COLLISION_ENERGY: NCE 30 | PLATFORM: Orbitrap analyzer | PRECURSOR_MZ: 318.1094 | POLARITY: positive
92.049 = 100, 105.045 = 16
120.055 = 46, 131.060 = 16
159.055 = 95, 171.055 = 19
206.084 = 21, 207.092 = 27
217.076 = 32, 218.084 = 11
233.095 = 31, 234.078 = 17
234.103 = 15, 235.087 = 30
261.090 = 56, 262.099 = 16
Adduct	[M+H]+
Formula	C16H11N7O
Smiles	c1ccncc1C=Nn1nnc2c(cnn2-c2ccccc2)c1=O
